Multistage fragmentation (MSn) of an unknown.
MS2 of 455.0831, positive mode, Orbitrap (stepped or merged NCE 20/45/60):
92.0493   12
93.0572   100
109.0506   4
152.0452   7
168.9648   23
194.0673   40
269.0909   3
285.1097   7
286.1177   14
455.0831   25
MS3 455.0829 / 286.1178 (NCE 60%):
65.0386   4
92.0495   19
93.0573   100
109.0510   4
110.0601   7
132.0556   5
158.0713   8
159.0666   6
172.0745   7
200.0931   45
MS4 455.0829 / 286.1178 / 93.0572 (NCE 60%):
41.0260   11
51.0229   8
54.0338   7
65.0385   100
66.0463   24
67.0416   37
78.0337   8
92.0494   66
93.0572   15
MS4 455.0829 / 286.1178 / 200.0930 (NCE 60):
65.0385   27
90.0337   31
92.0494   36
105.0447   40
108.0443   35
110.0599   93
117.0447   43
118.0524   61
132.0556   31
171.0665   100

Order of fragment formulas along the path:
C20H20BrN6O2+, minus C7H6Br gives C13H14N6O2+, minus C7H7N5O2 gives C6H7N+
Question: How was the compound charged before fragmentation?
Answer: [M+H]+
Question: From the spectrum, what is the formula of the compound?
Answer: C20H19BrN6O2
Question: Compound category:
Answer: Purines and purine derivatives
Question: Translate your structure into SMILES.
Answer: Cn1c(=O)c2c(nc(NCc3cccnc3)n2Cc2cccc(Br)c2)n(C)c1=O
